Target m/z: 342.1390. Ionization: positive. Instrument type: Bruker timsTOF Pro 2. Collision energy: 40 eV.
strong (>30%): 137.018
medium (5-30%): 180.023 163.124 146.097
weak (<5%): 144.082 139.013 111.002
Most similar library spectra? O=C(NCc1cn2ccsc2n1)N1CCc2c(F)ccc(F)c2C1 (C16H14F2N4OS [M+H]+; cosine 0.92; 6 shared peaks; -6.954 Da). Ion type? [M+H]+. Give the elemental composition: C17H19N5OS. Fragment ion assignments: 180.023 C7H6N3OS+, 163.124 C10H15N2+, 137.018 C6H5N2S+. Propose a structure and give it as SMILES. O=C(NCc1cn2ccsc2n1)N1CCC(c2ccncc2)CC1. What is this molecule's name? N-({imidazo[2,1-b][1,3]thiazol-6-yl}methyl)-4-(pyridin-4-yl)piperidine-1-carboxamide.
